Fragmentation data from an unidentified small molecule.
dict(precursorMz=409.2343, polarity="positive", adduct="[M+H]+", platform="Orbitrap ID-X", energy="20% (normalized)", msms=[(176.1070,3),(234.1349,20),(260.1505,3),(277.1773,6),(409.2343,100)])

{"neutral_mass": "408.2274", "precursor_ion": "C22H29N6O2+", "fragments": "277.1773 C13H21N6O+; 260.1505 C13H18N5O+; 234.1349 C11H16N5O+", "formula": "C22H28N6O2", "rdbe": "12", "groups": "amide, benzene ring, morpholine, pyrazole, pyrimidine", "smiles": "CC1CN(c2ncnc3c2cnn3CCNC(=O)CCc2ccccc2)CC(C)O1"}
